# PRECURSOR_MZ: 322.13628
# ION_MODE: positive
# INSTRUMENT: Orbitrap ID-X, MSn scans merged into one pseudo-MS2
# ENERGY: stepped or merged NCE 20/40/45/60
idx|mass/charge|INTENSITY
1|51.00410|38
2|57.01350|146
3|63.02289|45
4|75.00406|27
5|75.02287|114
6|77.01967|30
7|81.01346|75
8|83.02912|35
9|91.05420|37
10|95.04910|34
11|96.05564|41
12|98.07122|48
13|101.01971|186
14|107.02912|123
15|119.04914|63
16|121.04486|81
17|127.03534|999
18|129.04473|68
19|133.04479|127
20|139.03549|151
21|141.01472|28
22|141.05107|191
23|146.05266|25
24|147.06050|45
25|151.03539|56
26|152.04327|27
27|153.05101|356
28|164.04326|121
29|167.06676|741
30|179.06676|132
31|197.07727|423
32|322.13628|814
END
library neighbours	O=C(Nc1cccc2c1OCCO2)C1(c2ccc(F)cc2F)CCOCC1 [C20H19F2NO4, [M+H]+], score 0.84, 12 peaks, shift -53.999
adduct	[M+H]+
formula	C16H17F2N3O2
precursor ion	C16H18F2N3O2+
smiles	C1COCCC1(C(=O)Nc1cnn(C)c1)c1ccc(F)cc1F
name	4-(2,4-difluorophenyl)-N-(1-methyl-1H-pyrazol-4-yl)oxane-4-carboxamide
